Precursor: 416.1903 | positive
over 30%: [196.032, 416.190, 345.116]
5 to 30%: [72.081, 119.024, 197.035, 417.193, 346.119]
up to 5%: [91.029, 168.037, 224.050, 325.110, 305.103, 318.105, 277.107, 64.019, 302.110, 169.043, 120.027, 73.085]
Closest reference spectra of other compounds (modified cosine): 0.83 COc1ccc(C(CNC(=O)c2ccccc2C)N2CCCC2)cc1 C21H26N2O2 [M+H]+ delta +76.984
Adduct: [M+H]+
Formulas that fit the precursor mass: C21H23F2N5O2 (+2.5 ppm), C18H30ClN5O2S (+5.2 ppm), C20H27F2NO6 (+5.7 ppm), C15H28ClF2N5O4 (+7.8 ppm); 104 CHNOPSFCl formulas within 10 ppm
What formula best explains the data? C21H23F2N5O2
Proposed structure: COc1cccc(C(CNC(=O)c2ccc3nnc(C(F)F)n3c2)N2CCCC2)c1
Instrument: Bruker timsTOF Pro 2
Energy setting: stepped 20/40/60 eV
Collision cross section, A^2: 202.1
